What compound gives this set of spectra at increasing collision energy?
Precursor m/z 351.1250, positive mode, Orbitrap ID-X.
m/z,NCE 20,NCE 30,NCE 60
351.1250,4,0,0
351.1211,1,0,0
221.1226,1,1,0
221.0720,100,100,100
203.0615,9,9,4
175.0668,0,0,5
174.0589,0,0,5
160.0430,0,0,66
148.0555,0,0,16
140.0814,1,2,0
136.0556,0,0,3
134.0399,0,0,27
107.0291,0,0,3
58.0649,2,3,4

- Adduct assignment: [M+H]+
- Based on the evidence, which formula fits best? C19H15FN4O2
- Resolved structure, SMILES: Cc1cc(C(=O)Nc2ccc3c(c2)C(=O)NC3)nn1-c1ccc(F)cc1
